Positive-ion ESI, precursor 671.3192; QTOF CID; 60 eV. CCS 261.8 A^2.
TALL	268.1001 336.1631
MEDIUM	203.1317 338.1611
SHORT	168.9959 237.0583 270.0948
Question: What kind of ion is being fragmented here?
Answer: [2M+H]+
Question: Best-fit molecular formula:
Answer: C18H25NO3S
Question: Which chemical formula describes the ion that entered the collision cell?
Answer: C36H51N2O6S2+
Question: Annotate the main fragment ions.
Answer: 336.1631 C18H26NO3S+, 268.1001 C13H18NO3S+, 237.0583 C12H13O3S+, 203.1317 C13H17NO+
Question: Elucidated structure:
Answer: C(=O)(c1ccc(S(=O)(=O)C2CCCC2)cc1)N1CCC(C)CC1
